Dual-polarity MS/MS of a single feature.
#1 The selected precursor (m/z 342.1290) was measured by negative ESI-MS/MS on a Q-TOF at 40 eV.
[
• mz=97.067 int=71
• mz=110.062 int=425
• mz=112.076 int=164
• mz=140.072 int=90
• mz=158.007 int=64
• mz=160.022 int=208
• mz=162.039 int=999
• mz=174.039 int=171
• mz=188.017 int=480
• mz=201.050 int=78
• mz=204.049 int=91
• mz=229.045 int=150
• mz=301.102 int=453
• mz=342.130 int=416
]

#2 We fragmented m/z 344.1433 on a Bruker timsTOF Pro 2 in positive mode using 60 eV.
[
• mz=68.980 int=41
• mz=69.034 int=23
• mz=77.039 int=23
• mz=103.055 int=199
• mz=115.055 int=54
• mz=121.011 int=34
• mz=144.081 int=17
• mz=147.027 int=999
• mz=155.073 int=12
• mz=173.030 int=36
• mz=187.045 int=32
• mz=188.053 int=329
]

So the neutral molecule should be 343.1363 from 342.1290 as [M-H]-; 343.1360 from 344.1433 as [M+H]+.
1. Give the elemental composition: C18H21N3O2S
2. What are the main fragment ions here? from the [M-H]- precursor, 301.102 C16H17N2O2S-, 174.039 C10H8NS-, 162.039 C9H8NS-, 160.022 C9H6NS-, 110.062 C6H8NO-
3. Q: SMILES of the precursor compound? Cc1nc(-c2cccc(CNC(=O)C3CC(C)CC(=O)N3)c2)cs1
